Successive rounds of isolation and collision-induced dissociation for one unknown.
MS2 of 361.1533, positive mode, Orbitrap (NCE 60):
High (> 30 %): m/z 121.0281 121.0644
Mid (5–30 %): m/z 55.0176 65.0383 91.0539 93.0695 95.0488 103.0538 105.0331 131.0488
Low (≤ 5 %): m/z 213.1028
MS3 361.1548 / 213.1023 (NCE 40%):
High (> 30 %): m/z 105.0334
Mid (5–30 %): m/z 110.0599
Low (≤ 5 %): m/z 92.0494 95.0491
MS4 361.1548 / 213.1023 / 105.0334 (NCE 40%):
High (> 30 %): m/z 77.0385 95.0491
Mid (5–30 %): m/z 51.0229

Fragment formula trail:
C22H21N2O3+, minus C9H8O2 gives C13H13N2O+, minus C6H8N2 gives C7H5O+
ADDUCT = [M+H]+
FORMULA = C22H20N2O3
SMILES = c1ccc(OCC)c(C(=O)Nc2cccc(NC(=O)c3ccccc3)c2)c1
